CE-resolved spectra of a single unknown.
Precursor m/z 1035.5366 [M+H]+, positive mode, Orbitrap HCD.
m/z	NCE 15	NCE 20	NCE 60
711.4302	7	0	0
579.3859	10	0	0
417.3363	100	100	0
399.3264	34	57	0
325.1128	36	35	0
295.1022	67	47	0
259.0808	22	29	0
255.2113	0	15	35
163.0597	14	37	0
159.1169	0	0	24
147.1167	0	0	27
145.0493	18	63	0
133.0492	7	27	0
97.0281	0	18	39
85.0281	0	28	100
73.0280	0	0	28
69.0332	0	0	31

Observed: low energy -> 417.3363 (C27H45O3+) base peak; high energy -> 85.0281 (C4H5O2+) base peak.
FRAGMENTS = 417.3363 C27H45O3+, 399.3264 C27H43O2+, 255.2113 C19H27+, 163.0597 C6H11O5+, 147.1167 C11H15+, 145.0493 C6H9O4+, 133.0492 C5H9O4+, 97.0281 C5H5O2+
FORMULA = C50H82O22
NP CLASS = Terpenoids / Steroids / Spirostane steroids
SMILES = CC1CCC2(OC1)OC1CC3C4CCC5CC(OC6OC(CO)C(OC7OC(COC8OCC(O)C(O)C8O)C(OC8OC(CO)C(O)C(O)C8O)C(O)C7O)C(O)C6O)CCC5(C)C4CCC3(C)C1C2C
